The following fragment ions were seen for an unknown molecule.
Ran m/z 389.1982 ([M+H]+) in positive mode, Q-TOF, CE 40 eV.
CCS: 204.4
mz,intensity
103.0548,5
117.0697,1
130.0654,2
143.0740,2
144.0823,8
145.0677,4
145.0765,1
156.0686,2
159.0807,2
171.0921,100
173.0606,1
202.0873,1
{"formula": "C23H24N4O2", "smiles": "CC(NC(=O)N1CC=C(c2ccc(O)cc2)CC1)c1ccc(-n2cccn2)cc1"}
